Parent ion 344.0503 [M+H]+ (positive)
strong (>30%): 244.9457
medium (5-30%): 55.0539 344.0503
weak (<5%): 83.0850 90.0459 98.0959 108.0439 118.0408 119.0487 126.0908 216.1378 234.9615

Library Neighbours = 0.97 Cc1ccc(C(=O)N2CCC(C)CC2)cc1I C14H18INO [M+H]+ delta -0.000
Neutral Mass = 343.0433
Formula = C14H18INO
Fragments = 244.9457 C8H6IO+; 126.0908 C7H12NO+; 98.0959 C6H12N+; 83.0850 C6H11+; 55.0539 C4H7+
Smiles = Cc1ccc(C(=O)N2CCCCCC2)cc1I
Name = 1-(3-iodo-4-methylbenzoyl)azepane
Instrument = Orbitrap ID-X
Collision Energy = 45% (normalized)
